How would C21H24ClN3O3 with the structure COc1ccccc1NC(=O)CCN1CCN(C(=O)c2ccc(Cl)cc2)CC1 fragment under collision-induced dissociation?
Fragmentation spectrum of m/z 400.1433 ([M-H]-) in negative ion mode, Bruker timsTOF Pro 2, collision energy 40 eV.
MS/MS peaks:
134.024 / 100 "C7H4NO2-"
223.064 / 33 "C11H12ClN2O-"
107.036 / 32
111.001 / 17 "C6H4Cl-"
